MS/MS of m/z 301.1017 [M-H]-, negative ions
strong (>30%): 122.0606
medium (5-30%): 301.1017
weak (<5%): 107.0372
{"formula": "C16H18N2O2S", "fragments": "122.0606 C7H8NO-", "groups": "methoxy, urea, benzene ring, thiophene", "smiles": "COc1cccc(NC(=O)NCC2(c3cccs3)CC2)c1", "instrument": "Orbitrap ID-X", "collision_energy": "NCE 15"}
